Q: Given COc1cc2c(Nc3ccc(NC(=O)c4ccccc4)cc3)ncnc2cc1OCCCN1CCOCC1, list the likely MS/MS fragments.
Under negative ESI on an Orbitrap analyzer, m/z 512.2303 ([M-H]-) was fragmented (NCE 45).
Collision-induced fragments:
341.1028	12	C20H13N4O2-
369.0979	100	C21H13N4O3-
370.1058	20
383.1137	31	C22H15N4O3-
384.1216	12
385.1293	11	C22H17N4O3-
397.1289	12	C23H17N4O3-
497.2056	10	C28H27N5O4-
